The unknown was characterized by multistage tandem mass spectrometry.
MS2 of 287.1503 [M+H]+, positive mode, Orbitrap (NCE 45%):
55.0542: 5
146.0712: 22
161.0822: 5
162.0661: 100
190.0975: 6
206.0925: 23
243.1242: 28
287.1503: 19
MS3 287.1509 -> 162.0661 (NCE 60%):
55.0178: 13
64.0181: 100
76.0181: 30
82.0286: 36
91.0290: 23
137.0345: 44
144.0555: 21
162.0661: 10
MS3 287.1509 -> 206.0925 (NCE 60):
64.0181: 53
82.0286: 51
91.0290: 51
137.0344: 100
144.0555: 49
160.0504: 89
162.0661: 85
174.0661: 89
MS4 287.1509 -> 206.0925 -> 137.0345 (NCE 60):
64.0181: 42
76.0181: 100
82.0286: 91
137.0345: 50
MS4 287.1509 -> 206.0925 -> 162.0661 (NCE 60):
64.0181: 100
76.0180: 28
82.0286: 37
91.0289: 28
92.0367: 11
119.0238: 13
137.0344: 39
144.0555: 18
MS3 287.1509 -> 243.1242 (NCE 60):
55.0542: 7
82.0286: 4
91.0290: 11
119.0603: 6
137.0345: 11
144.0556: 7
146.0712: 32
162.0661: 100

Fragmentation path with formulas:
C15H19N4O2+ -(C2H4O)-> C13H15N4O+
Question: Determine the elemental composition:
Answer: C15H18N4O2
Question: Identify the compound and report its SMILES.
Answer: CC1(c2nc(-c3ccnc(N4CCOCC4)c3)no2)CC1
